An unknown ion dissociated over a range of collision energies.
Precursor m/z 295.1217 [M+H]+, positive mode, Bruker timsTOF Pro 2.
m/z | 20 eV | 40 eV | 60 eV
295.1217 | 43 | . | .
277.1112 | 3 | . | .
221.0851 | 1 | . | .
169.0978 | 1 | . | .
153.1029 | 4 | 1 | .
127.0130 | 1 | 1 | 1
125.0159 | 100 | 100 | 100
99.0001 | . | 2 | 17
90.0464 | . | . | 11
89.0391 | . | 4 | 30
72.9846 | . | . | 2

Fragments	125.0159 C7H6Cl+; 90.0464 C7H6+; 89.0391 C7H5+
Formula	C15H19ClN2O2
Smiles	Cc1cc(C)n(CC(O)COCc2ccc(Cl)cc2)n1
